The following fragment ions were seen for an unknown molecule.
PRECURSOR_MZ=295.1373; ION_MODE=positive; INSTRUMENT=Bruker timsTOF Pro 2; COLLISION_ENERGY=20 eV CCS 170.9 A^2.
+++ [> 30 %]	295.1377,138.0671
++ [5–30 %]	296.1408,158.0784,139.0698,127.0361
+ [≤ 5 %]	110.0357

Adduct [M+H]+ -> M = 295.1373 - 1.0073 = 294.1300 Da
10 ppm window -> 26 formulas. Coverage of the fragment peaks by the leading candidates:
C9H14N10O2 -0.3 ppm, 92%
C11H17F3N4O2 -1.1 ppm, 92%
C6H18ClF3N8 +1.8 ppm, 92%
C14H16F2N4O +2.7 ppm, 92%
C11H20F2N4OS -8.7 ppm, 92%
Explained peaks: C14H16F2N4O ties C9H14N10O2. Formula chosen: C14H16F2N4O (+2.7 ppm, RDBE 8).
Fragment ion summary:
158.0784 C8H10F2N+, loss of C6H7N3O
138.0671 C6H8N3O+, loss of C8H9F2N
127.0361 C7H5F2+, loss of C7H12N4O
Portions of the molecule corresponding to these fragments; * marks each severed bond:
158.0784 *N(C)Cc1ccc(F)cc1F
138.0671 *C(=O)Nc1cnn(CC)c1
127.0361 *Cc1ccc(F)cc1F
Note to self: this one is CCn1cc(NC(=O)N(C)Cc2ccc(F)cc2F)cn1, C14H16F2N4O.
